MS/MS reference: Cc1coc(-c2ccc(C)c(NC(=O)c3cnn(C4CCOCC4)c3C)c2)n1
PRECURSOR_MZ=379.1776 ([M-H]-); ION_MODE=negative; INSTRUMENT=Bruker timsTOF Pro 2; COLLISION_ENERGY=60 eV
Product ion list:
high [above 30% of base peak]: 187.0869 [C11H11N2O-]	131.0612 [C8H7N2-]	107.0609 [C6H7N2-]	82.0296 [C4H4NO-]	81.0458 [C4H5N2-] | mid [5-30%]: 172.0643 [C10H8N2O-]	135.0930 [C8H11N2-]	80.0505
